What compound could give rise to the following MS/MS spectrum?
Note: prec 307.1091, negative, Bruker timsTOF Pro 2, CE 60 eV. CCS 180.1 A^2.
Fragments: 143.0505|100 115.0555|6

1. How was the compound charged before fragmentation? [M-H]-
2. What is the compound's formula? C18H16N2O3
3. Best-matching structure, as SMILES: COc1ccc(NC(=O)COc2cccc3ccccc23)cn1
